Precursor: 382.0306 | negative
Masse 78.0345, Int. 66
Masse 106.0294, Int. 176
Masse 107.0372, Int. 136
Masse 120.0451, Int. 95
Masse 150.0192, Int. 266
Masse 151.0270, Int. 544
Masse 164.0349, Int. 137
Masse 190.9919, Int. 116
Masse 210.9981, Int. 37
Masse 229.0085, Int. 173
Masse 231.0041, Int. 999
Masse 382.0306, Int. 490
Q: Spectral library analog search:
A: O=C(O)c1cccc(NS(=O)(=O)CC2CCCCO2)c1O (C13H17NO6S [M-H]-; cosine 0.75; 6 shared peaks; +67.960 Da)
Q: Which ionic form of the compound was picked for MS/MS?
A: [M-H]-
Q: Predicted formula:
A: C15H8F7NO3
Q: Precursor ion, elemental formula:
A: C15H7F7NO3-
Q: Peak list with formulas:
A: 231.0041 C8H2F7-, 151.0270 C7H5NO3-, 150.0192 C7H4NO3-
Q: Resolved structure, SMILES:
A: O=C(O)c1cc(NCc2c(F)c(F)c(C(F)(F)F)c(F)c2F)ccc1O
Q: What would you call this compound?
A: Nelonemdaz
Q: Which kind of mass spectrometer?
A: Orbitrap ID-X
Q: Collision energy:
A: merged NCE 20/30/60
